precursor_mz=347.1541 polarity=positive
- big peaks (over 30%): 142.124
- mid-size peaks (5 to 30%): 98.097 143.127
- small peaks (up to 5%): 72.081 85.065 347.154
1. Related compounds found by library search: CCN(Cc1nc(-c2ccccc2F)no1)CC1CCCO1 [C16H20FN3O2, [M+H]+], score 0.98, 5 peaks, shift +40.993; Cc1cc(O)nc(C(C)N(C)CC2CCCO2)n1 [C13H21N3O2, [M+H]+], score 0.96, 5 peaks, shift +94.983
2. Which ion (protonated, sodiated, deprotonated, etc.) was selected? [M+H]+
3. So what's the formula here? C17H22N4O2S
4. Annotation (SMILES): CCN(Cc1nnc(C(=O)Nc2ccccc2)s1)CC1CCCO1
5. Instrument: Bruker timsTOF Pro 2
6. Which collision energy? 20/40/60 eV combined
7. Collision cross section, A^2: 190.7
